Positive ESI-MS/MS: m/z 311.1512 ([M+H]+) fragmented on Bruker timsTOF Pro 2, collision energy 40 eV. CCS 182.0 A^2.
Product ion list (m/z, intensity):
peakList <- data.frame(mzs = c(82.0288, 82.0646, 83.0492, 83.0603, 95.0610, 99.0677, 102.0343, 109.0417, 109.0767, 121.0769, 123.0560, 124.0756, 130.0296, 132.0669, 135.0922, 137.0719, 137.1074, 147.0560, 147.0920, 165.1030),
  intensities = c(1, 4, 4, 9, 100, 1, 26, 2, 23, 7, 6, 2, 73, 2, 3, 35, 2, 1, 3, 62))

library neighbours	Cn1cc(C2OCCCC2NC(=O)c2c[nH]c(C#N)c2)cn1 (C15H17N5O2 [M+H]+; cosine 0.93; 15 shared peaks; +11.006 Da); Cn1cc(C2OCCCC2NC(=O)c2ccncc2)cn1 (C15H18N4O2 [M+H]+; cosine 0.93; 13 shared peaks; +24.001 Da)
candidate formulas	C8H20FN8O2P (+2.7 ppm), C16H23ClN2O2 (-2.8 ppm), C17H18N4O2 (+3.1 ppm), C12H24FN2O4P (-6.0 ppm), C14H19F5N2 (-9.4 ppm); 32 CHNOPSFCl formulas within 10 ppm
formula	C17H18N4O2
smiles	Cn1cc(C2OCCCC2NC(=O)c2ccc(C#N)cc2)cn1
